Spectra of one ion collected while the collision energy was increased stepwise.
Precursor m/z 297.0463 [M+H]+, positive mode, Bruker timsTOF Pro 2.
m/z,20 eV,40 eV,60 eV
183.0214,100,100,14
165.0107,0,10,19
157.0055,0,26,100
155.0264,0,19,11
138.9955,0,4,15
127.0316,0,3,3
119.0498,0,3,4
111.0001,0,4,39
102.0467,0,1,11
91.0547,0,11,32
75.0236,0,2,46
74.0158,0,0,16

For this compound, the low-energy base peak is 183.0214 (C9H8ClO2+) and the high-energy base peak is 157.0055 (C7H6ClO2+).
Which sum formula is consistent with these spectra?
C13H13ClN2O2S
Q: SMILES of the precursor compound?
Clc1cc(CNCc2cncs2)cc2c1OCCO2
Compound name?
[(8-chloro-2,3-dihydro-1,4-benzodioxin-6-yl)methyl][(1,3-thiazol-5-yl)methyl]amine
